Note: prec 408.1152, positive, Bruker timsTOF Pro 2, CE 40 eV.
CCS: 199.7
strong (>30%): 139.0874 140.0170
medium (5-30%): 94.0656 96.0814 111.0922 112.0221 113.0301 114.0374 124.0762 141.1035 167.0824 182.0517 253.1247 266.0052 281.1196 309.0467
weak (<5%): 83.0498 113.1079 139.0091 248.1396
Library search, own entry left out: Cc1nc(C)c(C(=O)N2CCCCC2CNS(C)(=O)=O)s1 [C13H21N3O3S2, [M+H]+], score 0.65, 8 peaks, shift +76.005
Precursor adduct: [M+H]+
State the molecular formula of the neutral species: C19H22ClN3O3S
Can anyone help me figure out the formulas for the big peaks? 141.1035 C7H13N2O+; 140.0170 C6H6NOS+; 139.0874 C7H11N2O+; 114.0374 C5H8NS+; 113.0301 C5H7NS+; 112.0221 C5H6NS+; 111.0922 C6H11N2+; 96.0814 C6H10N+
Top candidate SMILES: Cc1nc(COc2ccc(Cl)cc2)sc1C(=O)N1CCNC(=O)C1C(C)C
